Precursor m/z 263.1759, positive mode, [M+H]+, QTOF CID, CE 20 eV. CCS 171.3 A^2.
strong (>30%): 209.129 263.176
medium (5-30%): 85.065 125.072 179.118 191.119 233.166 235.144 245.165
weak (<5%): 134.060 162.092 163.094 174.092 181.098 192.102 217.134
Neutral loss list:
C2H4 (ethylene) to 235.144
So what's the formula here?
C15H22N2O2
Identify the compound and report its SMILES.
CC1OCCC1NCc1ccnc(OC2CCC2)c1
Identify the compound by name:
N-[(2-cyclobutoxypyridin-4-yl)methyl]-2-methyloxolan-3-amine
